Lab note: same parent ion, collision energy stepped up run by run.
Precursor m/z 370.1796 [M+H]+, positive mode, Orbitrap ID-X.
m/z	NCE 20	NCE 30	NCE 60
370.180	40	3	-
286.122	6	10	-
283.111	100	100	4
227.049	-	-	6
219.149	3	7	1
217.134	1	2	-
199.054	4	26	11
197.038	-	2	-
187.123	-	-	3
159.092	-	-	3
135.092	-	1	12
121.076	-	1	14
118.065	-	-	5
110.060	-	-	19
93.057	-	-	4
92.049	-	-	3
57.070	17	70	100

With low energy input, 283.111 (C13H19N2O3S+) is the prominent product ion; with high energy input, 57.070 (C4H9+) is.
Fragment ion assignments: 283.111 C13H19N2O3S+; 199.054 C8H11N2O2S+; 135.092 C8H11N2+; 121.076 C7H9N2+; 110.060 C6H8NO+; 57.070 C4H9+. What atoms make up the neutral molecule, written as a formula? C17H27N3O4S. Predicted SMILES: CC(C)(C)C(=O)N(CCS(=O)(=O)N1CCOCC1)Cc1ccccn1.
